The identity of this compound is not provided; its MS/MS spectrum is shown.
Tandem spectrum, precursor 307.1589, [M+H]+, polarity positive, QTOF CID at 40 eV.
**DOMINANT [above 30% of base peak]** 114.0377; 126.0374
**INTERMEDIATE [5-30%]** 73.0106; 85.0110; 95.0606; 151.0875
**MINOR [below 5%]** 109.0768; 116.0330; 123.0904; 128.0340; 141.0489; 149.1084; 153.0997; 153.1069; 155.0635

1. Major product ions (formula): 151.0875 C8H11N2O+, 126.0374 C6H8NS+, 114.0377 C5H8NS+
2. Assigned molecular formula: C15H22N4OS
3. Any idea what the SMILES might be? Cc1nc(C)c(CNCC2CCOC2c2cnn(C)c2)s1
